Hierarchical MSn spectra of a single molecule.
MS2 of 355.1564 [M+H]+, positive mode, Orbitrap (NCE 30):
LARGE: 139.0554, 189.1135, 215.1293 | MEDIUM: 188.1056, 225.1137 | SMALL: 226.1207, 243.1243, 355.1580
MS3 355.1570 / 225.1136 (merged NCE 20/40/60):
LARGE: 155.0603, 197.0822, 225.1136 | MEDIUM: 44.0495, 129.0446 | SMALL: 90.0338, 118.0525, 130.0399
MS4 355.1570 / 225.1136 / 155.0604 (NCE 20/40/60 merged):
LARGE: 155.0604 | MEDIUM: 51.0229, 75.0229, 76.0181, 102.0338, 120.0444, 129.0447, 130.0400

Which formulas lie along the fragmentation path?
C19H20FN4O2+, minus C6H7FO2 gives C13H13N4+, minus C3H6N2 gives C10H7N2+
- So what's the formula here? C19H19FN4O2
- Chemical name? N-[2-(3-ethyl-1H-1,2,4-triazol-5-yl)phenyl]-2-(2-fluorophenoxy)propanamide
- Assigned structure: CCc1nc(-c2ccccc2NC(=O)C(C)Oc2ccccc2F)n[nH]1
